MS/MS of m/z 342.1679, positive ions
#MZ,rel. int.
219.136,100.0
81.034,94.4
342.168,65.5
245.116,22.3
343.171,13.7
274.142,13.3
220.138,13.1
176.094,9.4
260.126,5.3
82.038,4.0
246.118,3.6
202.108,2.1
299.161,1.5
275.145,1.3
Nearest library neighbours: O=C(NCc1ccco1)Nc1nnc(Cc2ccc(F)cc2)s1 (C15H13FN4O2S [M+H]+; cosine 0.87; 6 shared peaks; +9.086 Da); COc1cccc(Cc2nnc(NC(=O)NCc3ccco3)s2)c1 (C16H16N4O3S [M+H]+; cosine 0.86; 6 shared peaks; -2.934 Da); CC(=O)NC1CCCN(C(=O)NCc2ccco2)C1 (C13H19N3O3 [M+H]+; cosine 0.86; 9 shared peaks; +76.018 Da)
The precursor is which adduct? [M+H]+
Neutral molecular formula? C16H19N7O2
Looking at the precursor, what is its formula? C16H20N7O2+
m/z 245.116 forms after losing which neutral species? C5H7NO
Output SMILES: Cn1ncc2c(N3CCN(C(=O)NCc4ccco4)CC3)ncnc21
What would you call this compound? N-[(furan-2-yl)methyl]-4-{1-methyl-1H-pyrazolo[3,4-d]pyrimidin-4-yl}piperazine-1-carboxamide
Instrument: Bruker timsTOF Pro 2
Energy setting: 20 eV
CCS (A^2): 169.1
